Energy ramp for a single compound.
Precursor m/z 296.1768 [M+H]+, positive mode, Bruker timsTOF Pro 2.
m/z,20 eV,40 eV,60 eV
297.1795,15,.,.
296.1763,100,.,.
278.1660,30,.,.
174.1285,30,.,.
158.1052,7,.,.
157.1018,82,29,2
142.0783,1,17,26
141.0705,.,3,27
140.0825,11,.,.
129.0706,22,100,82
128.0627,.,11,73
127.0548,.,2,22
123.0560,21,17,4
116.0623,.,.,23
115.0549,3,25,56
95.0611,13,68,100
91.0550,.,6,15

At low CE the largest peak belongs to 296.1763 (C18H22N3O+); by high CE, 95.0611 (C5H7N2+) is largest.
Question: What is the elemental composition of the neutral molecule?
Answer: C18H21N3O
Question: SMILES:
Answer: Cc1cc(CC(=O)NCC2CC23CCc2ccccc23)n[nH]1
